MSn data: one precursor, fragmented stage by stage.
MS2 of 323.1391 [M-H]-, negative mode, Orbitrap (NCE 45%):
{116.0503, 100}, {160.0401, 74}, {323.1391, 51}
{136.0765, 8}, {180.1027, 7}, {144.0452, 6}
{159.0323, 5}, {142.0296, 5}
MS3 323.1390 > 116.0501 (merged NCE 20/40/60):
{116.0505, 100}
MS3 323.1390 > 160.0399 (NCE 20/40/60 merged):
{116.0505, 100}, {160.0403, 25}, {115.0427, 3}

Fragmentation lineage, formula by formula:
C19H19N2O3- -(C11H13NO3)-> C8H6N-
C19H19N2O3- -(C10H13NO)-> C9H6NO2-
Molecular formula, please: C19H20N2O3. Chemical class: Organoheterocyclic compounds > Indoles and derivatives > Indolecarboxylic acids and derivatives. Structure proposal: O=C(OC1CC2CC3CC(C1)N2CC3=O)c1c[nH]c2ccccc12. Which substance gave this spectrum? dolasetron.
